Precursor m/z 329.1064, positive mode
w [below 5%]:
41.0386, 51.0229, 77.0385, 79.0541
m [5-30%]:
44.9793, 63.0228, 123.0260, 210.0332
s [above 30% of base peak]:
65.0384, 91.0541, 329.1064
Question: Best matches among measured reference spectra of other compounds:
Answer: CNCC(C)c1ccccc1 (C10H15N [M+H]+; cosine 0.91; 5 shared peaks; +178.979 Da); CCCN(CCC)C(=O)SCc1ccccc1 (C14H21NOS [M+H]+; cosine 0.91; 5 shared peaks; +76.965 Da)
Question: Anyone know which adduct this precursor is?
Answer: [M+H]+
Question: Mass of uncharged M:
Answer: 328.0994
Question: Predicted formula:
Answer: C16H16N4O2S
Question: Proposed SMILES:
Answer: Cc1nsc(N2CC3C(=O)N(Cc4ccccc4)C(=O)C3C2)n1
Question: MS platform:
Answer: Orbitrap ID-X, MSn scans merged into one pseudo-MS2
Question: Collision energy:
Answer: stepped or merged NCE 20/40/45/60
